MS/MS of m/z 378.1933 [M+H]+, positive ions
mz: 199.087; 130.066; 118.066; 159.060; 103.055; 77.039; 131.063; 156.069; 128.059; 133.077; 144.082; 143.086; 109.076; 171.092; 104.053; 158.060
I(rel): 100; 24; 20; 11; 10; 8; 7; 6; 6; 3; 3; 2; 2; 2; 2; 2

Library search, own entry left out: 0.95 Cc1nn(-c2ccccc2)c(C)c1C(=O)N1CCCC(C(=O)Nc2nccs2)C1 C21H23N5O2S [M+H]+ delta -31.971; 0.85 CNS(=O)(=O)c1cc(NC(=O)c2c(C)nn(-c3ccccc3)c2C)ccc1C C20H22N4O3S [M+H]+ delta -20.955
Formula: C21H23N5O2
Class-specific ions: 77.039 = phenyl
Compute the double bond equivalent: 13
Resolved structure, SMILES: Cc1ccnc(NC(=O)CN(C)C(=O)c2c(C)nn(-c3ccccc3)c2C)c1
What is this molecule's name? 2-[1-(3,5-dimethyl-1-phenyl-1H-pyrazol-4-yl)-N-methylformamido]-N-(4-methylpyridin-2-yl)acetamide
Which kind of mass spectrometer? Bruker timsTOF Pro 2
Energy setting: 60 eV
Collision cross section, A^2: 199.8
